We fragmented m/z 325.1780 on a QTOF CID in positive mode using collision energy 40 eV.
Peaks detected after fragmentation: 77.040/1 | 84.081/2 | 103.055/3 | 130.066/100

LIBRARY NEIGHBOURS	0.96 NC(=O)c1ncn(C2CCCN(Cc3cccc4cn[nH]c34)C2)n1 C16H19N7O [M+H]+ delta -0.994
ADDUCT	[M+H]+
NEUTRAL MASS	324.1699
CANDIDATE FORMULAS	C17H20N6O (+2.7 ppm), C16H30ClFOS (+5.3 ppm), C14H30ClN2O2P (-8.1 ppm); 35 CHNOPSFCl formulas within 10 ppm
FORMULA	C17H20N6O
FRAGMENTS	130.066 C9H8N+
SMILES	NC(=O)c1ncn(C2CCCN(Cc3cccc4cc[nH]c34)C2)n1
